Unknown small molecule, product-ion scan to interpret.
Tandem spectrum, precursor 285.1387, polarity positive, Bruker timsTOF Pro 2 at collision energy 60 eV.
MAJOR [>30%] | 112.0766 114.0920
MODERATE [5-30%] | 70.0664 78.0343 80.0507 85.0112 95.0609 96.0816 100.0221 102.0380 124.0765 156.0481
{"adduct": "[M+H]+", "neutral_mass": "284.1307", "precursor_ion": "C12H21N4O2S+", "fragments": "124.0765 C7H10NO+; 114.0920 C6H12NO+; 112.0766 C6H10NO+; 96.0816 C6H10N+; 95.0609 C5H7N2+; 80.0507 C5H6N+; 78.0343 C5H4N+; 70.0664 C4H8N+", "formula": "C12H20N4O2S", "rdbe": "5", "name": "1-(2-hydroxyethyl)-3-{[3-(propan-2-yl)-1,2,4-thiadiazol-5-yl]amino}piperidin-2-one", "smiles": "CC(C)c1nsc(NC2CCCN(CCO)C2=O)n1"}
